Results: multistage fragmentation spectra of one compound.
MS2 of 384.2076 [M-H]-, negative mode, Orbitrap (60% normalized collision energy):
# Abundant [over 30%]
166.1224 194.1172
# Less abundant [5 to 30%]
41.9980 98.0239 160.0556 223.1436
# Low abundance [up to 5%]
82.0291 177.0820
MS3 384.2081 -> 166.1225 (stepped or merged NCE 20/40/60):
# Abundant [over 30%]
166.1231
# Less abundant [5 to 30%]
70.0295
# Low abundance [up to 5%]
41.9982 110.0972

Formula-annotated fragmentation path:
C22H27FN3O2- -(C12H11FN2O)-> C10H16NO-
- Elemental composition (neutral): C22H28FN3O2
- Name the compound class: Organoheterocyclic compounds > Indoles and derivatives > Indoles
- What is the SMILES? O=C(NC1CCCCCC1)C1CC(=O)N(CCc2c[nH]c3ccc(F)cc23)C1
- Common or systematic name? N-cycloheptyl-1-[2-(5-fluoro-1H-indol-3-yl)ethyl]-5-oxopyrrolidine-3-carboxamide
